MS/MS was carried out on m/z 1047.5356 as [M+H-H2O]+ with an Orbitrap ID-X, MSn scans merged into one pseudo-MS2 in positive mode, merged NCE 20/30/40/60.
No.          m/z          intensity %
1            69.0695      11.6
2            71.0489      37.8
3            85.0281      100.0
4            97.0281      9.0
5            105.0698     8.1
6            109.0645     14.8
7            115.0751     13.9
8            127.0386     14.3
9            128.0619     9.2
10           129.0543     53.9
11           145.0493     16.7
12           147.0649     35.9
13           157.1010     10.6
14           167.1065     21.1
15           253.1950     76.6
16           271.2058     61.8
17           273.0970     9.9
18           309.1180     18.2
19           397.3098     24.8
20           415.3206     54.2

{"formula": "C51H84O23", "class": "Lipids and lipid-like molecules / Steroids and steroid derivatives", "np_class": "Terpenoids > Steroids > Furostane steroids", "smiles": "C1(O)C(OC2C(O)C(CO)OC(OC3CCC4(C)C(=CCC5C4CCC4(C)C5CC5OC(O)(CCC(C)COC6OC(CO)C(O)C(O)C6O)C(C)C54)C3)C2OC2OC(C)C(O)C(O)C2O)OC(CO)C(O)C1O", "name": "Protogracillin", "main_family": "Dioscoreaceae"}
